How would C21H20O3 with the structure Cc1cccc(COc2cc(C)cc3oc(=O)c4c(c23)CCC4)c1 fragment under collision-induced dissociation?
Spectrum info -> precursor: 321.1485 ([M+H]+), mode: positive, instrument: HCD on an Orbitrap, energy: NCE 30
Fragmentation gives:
strong (>30%): 216.0781 [C13H12O3+] 105.0698 [C8H9+]
medium (5-30%): 321.1485 [C21H21O3+] 215.0704 [C13H11O3+]
